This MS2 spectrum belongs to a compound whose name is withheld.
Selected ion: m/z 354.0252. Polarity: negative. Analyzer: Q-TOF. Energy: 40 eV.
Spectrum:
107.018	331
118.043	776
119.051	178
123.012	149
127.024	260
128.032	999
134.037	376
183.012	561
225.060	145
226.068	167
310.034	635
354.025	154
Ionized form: [M-H]-
Elemental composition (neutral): C15H11F2NO5S
Library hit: 5-(2,3-dihydro-1-benzofuran-5-sulfonamido)-2,4-difluorobenzoic acid
Elucidated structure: O=C(O)c1cc(NS(=O)(=O)c2ccc3c(c2)CCO3)c(F)cc1F
